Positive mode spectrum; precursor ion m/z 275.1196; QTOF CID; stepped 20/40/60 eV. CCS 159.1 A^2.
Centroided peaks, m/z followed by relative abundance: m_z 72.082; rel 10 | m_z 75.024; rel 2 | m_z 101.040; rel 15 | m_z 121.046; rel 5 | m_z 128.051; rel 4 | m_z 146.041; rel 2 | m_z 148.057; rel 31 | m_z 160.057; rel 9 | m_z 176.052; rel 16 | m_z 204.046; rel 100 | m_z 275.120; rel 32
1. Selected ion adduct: [M+H]+
2. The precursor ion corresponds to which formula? C15H16FN2O2+
3. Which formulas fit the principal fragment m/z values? 204.046 C11H7FNO2+, 176.052 C10H7FNO+, 148.057 C9H7FN+
4. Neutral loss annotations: C4H9N (pyrrolidine) to 204.046
5. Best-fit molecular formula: C15H15FN2O2
6. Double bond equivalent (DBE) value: 9
7. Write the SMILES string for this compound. Cc1cc(F)cc2c(=O)c(C(=O)N3CCCC3)c[nH]c12
8. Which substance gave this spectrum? 6-fluoro-8-methyl-3-(pyrrolidine-1-carbonyl)-1,4-dihydroquinolin-4-one
